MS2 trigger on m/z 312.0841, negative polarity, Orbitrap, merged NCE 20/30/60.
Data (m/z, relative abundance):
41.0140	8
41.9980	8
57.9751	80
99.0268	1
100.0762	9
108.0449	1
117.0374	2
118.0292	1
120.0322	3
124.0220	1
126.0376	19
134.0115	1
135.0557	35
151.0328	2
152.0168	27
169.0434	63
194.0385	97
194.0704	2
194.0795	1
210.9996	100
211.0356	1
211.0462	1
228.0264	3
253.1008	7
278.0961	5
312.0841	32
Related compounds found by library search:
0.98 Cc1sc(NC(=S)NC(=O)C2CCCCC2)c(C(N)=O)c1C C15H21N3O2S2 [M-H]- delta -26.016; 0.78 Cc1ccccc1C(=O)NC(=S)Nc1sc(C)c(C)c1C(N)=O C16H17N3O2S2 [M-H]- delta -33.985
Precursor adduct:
[M-H]-
Top-ranked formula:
C13H19N3O2S2
Annotate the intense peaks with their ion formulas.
210.9996 C8H7N2OS2-; 169.0434 C7H9N2OS-; 57.9751 CNS-
SMILES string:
Cc1sc(NC(=S)NC(=O)CC(C)C)c(C(N)=O)c1C
